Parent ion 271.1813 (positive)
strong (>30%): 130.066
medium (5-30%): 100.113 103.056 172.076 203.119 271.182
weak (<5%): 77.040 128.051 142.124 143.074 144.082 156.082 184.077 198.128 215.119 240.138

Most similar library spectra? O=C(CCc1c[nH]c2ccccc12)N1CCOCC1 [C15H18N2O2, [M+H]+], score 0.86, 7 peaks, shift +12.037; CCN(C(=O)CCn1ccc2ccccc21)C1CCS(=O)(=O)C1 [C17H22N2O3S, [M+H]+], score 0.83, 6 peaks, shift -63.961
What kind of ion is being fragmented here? [M+H]+
State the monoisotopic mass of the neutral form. 270.1732
Formula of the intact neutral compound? C17H22N2O
Output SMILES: CC(C1CC1)N(C)C(=O)CCc1ccc2[nH]ccc2c1
MS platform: Bruker timsTOF Pro 2
Which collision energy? stepped 20/40/60 eV
CCS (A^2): 167.2
